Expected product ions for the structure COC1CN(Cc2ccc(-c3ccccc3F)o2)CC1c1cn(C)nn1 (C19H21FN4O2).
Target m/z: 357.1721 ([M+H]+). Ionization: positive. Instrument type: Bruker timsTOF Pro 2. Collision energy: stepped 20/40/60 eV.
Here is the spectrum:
175.0561 / 100%,
146.0530 / 12%,
127.0547 / 11%,
123.0246 / 6%
CCS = 186.6
